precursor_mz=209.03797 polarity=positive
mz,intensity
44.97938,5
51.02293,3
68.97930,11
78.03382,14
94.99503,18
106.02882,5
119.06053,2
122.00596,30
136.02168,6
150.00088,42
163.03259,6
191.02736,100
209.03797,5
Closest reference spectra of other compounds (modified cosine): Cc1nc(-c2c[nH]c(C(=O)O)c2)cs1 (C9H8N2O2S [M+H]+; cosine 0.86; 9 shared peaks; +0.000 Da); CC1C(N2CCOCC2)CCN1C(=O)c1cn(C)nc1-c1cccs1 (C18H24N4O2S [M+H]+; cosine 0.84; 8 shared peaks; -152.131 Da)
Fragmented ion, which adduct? [M+H]+
Mass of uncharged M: 208.0306
Predicted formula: C9H8N2O2S
What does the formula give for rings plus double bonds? 7
What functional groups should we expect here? carboxylic acid; thiazole
Putative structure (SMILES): Cc1nc(-c2c[nH]cc2C(=O)O)cs1
Instrument: Orbitrap ID-X, MSn scans merged into one pseudo-MS2
Energy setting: merged NCE 20/30/40/60
